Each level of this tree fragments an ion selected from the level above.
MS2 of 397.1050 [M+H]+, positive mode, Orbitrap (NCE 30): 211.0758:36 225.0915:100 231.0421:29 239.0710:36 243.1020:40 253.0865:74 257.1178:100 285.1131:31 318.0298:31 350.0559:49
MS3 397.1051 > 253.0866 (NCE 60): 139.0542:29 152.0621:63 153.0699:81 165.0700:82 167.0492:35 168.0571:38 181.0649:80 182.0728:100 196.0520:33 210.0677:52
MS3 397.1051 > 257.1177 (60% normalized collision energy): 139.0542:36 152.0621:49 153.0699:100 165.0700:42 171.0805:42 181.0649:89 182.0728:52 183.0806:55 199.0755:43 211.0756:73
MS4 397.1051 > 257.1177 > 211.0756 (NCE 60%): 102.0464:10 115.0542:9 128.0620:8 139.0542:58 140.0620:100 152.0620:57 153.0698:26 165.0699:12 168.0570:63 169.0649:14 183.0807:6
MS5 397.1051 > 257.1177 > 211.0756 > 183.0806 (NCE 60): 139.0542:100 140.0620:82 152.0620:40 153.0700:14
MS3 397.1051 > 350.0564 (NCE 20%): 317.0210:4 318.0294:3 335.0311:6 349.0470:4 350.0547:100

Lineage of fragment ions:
C18H22O8P+ -(C2H9O5P)-> C16H13O3+
C18H22O8P+ -(C2H5O5P)-> C16H17O3+ -(C2H6O)-> C14H11O2+ -(CO)-> C13H11O+
C18H22O8P+ -(C2H7O)-> C16H15O7P+
{"formula": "C18H21O8P", "class": "Phenylpropanoids and polyketides > Stilbenes", "smiles": "COc1ccc(C=Cc2cc(OC)c(OC)c(OC)c2)cc1OP(=O)(O)O", "name": "Fosbretabulin"}
